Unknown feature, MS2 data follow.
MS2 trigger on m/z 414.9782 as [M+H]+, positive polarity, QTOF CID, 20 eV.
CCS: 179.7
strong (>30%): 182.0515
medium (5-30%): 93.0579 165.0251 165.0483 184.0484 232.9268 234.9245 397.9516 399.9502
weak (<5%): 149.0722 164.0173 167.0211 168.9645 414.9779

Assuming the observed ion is [M+H]+, M is 414.9782 - 1.0073 = 413.9709 Da.
Allowing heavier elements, C15H15BrN2O3S2 fits at +0.4 ppm (RDBE 9).
Fragment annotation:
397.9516 C15H13BrNO3S2+, loss of ammonia (H3N)
232.9268 C7H6BrO2S+, loss of C8H10N2OS
182.0515 C8H10N2OS+, loss of C7H6BrO2S
165.0483 C8H9N2S+, loss of C7H7BrO3S
93.0579 C6H7N+, loss of C9H9BrNO3S2
Substructure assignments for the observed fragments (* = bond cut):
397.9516 *C(=O)CSc1ccccc1NS(=O)(=O)c1ccc(C)cc1Br
232.9268 *S(=O)(=O)c1ccc(C)cc1Br
182.0515 *Nc1ccccc1SCC(N)=O
93.0579 *Nc1ccccc1*
With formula C15H15BrN2O3S2, the structure that explains the spectrum is Cc1ccc(S(=O)(=O)Nc2ccccc2SCC(N)=O)c(Br)c1.
